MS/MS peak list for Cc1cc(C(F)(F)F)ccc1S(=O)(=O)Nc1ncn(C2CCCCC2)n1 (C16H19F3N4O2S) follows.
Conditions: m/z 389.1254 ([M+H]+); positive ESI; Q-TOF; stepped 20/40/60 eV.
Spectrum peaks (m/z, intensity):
strong (>30%): 307.0476 389.1261
medium (5-30%): 84.0436 109.0453 159.0421 187.0481 214.0592 240.0623 241.0697
weak (<5%): 201.0635 223.0796 239.0541
Collision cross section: 191.5
